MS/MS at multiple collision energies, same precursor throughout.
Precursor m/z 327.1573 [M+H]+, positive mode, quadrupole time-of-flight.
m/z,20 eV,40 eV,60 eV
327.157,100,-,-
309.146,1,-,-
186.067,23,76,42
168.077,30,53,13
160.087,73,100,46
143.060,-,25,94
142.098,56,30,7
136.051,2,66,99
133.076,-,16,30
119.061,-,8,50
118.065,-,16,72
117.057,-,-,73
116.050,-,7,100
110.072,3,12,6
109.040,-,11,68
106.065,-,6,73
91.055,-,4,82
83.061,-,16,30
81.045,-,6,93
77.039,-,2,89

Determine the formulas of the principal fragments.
186.067 C10H8N3O+; 168.077 C7H10N3O2+; 160.087 C9H10N3+; 143.060 C9H7N2+; 142.098 C6H12N3O+; 136.051 C6H6N3O+; 110.072 C5H8N3+; 109.040 C5H5N2O+
What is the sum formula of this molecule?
C16H18N6O2
Top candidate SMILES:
COCCn1cc(NC(=O)Nc2ccn(-c3ccccc3)n2)cn1
